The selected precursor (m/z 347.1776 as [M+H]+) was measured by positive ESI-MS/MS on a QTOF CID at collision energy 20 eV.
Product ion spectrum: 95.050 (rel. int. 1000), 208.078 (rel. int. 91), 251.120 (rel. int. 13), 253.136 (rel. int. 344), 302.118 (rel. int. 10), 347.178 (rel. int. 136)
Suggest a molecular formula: C19H23FN2O3
Detected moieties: amide; tertiary amine; benzene ring; furan; aryl fluoride
Candidate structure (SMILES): Cc1ccc(CN(CCN(C)C)C(=O)C2Cc3cc(F)ccc3O2)o1
